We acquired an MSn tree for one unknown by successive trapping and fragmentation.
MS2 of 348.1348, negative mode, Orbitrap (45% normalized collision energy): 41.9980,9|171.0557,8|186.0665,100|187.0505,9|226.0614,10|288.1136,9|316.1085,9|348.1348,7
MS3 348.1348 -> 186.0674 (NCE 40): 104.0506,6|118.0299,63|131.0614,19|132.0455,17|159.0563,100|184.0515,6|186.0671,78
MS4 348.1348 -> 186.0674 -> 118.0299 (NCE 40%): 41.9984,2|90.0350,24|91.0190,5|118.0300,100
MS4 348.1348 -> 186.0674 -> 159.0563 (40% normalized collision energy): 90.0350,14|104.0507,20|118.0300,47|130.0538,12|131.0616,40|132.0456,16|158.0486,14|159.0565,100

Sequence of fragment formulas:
C20H18N3O3- -(C10H10O2)-> C10H8N3O- -(CHN)-> C9H7N2O-
ADDUCT	[M-H]-
FORMULA	C20H19N3O3
SMILES	COc1ccccc1CCC(=O)Nc1cnc(-c2cccc(O)c2)nc1
